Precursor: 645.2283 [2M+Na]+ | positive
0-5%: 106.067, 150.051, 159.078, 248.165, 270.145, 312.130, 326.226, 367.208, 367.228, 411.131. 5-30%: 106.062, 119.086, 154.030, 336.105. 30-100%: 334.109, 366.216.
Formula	C15H21NO4S
Groups	carboxylic acid; sulfonamide; benzene ring; pyrrolidine
Smiles	CCc1ccc(CS(=O)(=O)N2C(C)CCC2C(=O)O)cc1
Instrument	Bruker timsTOF Pro 2
Collision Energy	20/40/60 eV combined
Ccs	249.0
